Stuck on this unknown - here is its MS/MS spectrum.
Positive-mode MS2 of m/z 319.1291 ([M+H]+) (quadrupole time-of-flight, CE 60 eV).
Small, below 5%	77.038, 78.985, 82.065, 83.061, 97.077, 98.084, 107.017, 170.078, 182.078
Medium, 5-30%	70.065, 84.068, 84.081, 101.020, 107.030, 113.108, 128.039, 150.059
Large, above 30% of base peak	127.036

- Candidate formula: C14H20F2N2O2S
- Structure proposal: CS(=O)(=O)CCN1CCN(Cc2cc(F)ccc2F)CC1
